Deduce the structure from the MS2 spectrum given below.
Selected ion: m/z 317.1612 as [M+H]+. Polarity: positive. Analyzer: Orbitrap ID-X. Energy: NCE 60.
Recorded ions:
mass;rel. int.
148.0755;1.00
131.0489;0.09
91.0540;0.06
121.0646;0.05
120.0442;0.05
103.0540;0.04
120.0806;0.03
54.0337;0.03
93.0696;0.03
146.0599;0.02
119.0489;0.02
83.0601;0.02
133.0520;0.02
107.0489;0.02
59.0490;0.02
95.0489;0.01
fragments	148.0755 C9H10NO+, 131.0489 C9H7O+, 121.0646 C8H9O+, 120.0806 C8H10N+, 120.0442 C7H6NO+, 103.0540 C8H7+, 91.0540 C7H7+
formula	C16H20N4O3
groups	amide, methoxy, secondary amine, benzene ring, pyrazole
smiles	COCCn1cc(NC(=O)C2NCCOc3ccccc32)cn1
